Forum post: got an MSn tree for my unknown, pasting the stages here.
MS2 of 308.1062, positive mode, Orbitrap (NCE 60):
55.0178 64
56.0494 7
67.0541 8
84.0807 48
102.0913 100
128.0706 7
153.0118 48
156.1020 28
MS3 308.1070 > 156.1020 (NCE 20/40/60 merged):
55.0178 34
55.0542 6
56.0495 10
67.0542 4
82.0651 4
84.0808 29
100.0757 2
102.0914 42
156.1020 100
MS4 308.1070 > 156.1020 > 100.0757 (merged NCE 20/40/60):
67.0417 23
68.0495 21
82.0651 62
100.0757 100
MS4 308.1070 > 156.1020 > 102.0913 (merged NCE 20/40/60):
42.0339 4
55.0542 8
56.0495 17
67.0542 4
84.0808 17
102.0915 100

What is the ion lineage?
C14H18N3O3S+ -(C6H4N2OS)-> C8H14NO2+ -(C3H4O)-> C5H10NO+
C14H18N3O3S+ -(C6H4N2OS)-> C8H14NO2+ -(C3H2O)-> C5H12NO+
1. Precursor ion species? [M+H]+
2. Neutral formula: C14H17N3O3S
3. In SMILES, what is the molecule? O=C(CCn1cnc2sccc2c1=O)N1CCC(CO)C1
